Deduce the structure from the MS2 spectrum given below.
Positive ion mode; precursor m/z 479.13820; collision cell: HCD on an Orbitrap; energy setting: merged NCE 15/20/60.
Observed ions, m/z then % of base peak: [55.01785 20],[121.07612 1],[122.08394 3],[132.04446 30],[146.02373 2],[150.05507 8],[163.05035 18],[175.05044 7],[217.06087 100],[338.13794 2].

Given [M+H]+, one obtains M = 479.13820 - 1.0073 = 478.1309 Da.
Mass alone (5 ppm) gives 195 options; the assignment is C24H22N4O5S, error -0.3 ppm, RDBE 16.
Fragment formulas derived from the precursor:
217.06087 C11H9N2O3+, loss of C13H14N2O2S
175.05044 C9H7N2O2+, loss of C15H16N2O3S
163.05035 C8H7N2O2+, loss of C16H16N2O3S
132.04446 C8H6NO+, loss of C16H17N3O4S
122.08394 C7H10N2+, loss of C17H13N2O5S
55.01785 C3H3O+, loss of C21H20N4O4S
Fragment-to-structure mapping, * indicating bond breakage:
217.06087 *C(=O)CCn1c(=O)[nH]c(=O)c2ccccc21
175.05044 *Cn1c(=O)[nH]c(=O)c2ccccc21
163.05035 *n1c(=O)[nH]c(=O)c2ccccc21
132.04446 *C(=O)Nc1ccc(C)c(*)c1
Answer: C24H22N4O5S, Cc1ccc(NC(=O)CCn2c(=O)[nH]c(=O)c3ccccc32)cc1NS(=O)(=O)c1ccccc1
